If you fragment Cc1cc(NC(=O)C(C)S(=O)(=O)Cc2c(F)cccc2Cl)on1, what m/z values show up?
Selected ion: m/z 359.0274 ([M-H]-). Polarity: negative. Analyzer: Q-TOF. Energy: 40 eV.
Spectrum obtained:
strong (>30%): 143.007 [C7H5ClF-] 167.027
medium (5-30%): 137.036 184.985 168.988 [C8H6ClS-] 152.058 [C7H8N2O2-] 125.017 196.982 96.033 151.049 [C7H7N2O2-] 65.998 [C3NO-] 178.974 [C6H5ClFOS-]
weak (<5%): 205.999 130.996 63.963 [O2S-]
